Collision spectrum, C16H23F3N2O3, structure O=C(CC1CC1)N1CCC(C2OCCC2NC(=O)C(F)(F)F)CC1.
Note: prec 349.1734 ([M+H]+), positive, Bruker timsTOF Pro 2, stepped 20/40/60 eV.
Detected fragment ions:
91.0549|43, 110.0973|66 C7H12N+, 119.0862|22, 126.0171|37 C3H3F3NO+, 136.1130|30, 140.0328|53 C4H5F3NO+, 152.0327|57 C5H5F3NO+, 154.0485|22 C5H7F3NO+, 164.0332|103, 182.0436|224 C6H7F3NO2+, 249.1220|203 C11H16F3N2O+, 267.1324|544 C11H18F3N2O2+, 293.1117|214 C12H16F3N2O3+, 349.1738|1000 C16H24F3N2O3+
